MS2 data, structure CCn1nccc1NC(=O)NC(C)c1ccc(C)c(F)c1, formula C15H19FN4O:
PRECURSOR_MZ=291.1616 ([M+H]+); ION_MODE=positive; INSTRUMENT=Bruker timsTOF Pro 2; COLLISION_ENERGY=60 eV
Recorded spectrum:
**TALL [30-100%]** 84.0562,110.0354
**MEDIUM [5-30%]** 115.0546,82.0406,112.0874,83.0484,91.0546
**SHORT [0-5%]** 117.0704,67.0299,109.0456,137.0764,138.0679
